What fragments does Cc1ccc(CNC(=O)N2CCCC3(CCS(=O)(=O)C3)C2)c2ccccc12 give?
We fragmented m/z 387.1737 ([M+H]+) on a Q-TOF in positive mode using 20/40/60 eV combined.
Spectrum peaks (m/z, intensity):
strong (>30%): 155.086 [C12H11+] 216.070 [C9H14NO3S+] 245.096
medium (5-30%): 79.055 [C6H7+] 107.087 [C8H11+] 151.100 [C9H13NO+] 153.070 [C12H9+] 387.174 [C21H27N2O3S+]
weak (<5%): 91.055 [C7H7+] 93.071 [C7H9+] 115.055 123.069 [C7H9NO+] 127.054 [C10H7+] 128.063 [C10H8+] 129.071 [C10H9+] 136.076 [C8H10NO+] 150.092 [C9H12NO+] 152.107 [C9H14NO+] 154.078 [C12H10+] 180.048
